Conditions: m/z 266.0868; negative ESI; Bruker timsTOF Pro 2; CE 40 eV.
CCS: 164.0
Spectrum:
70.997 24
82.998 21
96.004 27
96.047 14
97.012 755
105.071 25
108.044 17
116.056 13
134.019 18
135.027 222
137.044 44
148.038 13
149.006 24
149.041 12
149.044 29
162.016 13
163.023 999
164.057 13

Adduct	[M-H]-
Formula	C13H17NO3S
Smiles	c1(C2CC2C(=O)N(CC)CC(=O)O)sccc1C
